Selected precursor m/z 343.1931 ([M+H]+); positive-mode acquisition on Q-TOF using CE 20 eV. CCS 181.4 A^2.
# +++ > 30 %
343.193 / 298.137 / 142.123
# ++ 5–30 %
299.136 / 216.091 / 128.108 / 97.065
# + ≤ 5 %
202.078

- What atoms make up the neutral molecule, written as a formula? C19H23FN4O
- Translate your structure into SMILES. Cc1cc(F)cc2c(NCC3(N(C)C)CCOCC3)c(C#N)cnc12
- Which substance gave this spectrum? 4-({[4-(dimethylamino)oxan-4-yl]methyl}amino)-6-fluoro-8-methylquinoline-3-carbonitrile
